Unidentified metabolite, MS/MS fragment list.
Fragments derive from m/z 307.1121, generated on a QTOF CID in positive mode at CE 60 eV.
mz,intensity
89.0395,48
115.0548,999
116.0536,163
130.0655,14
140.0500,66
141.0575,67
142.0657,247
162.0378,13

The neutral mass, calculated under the [M+H]+ assumption, is 307.1121 - 1.0073 = 306.1048 Da.
Formula: C15H18N2O3S, +3.3 ppm, RDBE 8 (one of 54 candidates at 10 ppm).
Reading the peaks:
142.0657 C10H8N+, loss of C5H11NO3S
140.0500 C10H6N+, loss of C5H13NO3S
Suggested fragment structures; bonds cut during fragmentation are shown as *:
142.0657 *c1cccc2cc(C)cnc12
140.0500 *c1cccc2cc(C)cnc12
These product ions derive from Cc1cnc2c(S(=O)(=O)NCC3CCCO3)cccc2c1, molecular formula C15H18N2O3S.
